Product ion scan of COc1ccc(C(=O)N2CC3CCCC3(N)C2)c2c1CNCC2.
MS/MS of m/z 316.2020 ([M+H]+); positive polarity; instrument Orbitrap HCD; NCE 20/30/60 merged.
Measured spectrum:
MZ|rel. int. [%]
79.0539|2
103.0538|4
105.0695|3
133.0644|10
161.0594|76
190.0863|100
316.2021|13
